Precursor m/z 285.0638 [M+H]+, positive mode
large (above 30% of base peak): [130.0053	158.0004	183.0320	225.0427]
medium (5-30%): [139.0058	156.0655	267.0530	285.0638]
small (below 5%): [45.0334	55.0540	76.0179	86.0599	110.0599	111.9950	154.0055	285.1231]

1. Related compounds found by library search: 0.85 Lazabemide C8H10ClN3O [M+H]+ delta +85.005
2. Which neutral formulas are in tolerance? C12H13ClN2O4 (+0.5 ppm), C10H15ClF2N2OS (+1.3 ppm), C13H8F4N2O (-2.6 ppm), C10H17FO4S2 (+4.6 ppm), C10H12N4O4S (-4.9 ppm); 21 CHNOPSFCl formulas within 5 ppm
3. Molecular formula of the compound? C12H13ClN2O4
4. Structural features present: carboxylic acid; amide; pyridine; morpholine; aryl chloride
5. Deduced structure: O=C(O)CC1COCCN1C(=O)c1ccc(Cl)cn1
6. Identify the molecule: 2-[4-(5-chloropyridine-2-carbonyl)morpholin-3-yl]acetic acid
7. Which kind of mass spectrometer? Orbitrap ID-X
8. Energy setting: NCE 20/30/60 merged
